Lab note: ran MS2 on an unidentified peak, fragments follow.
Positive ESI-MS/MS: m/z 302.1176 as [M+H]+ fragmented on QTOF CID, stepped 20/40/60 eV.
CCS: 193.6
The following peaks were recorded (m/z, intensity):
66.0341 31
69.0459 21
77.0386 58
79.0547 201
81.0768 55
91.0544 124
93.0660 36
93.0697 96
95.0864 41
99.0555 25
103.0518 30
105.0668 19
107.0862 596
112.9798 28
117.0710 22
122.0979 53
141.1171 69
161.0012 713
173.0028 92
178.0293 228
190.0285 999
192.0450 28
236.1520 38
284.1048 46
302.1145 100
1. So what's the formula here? C12H19N3O4S
2. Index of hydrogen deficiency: 5
3. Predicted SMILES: Cc1onc(N)c1S(=O)(=O)NCCC1CC2CCC1O2
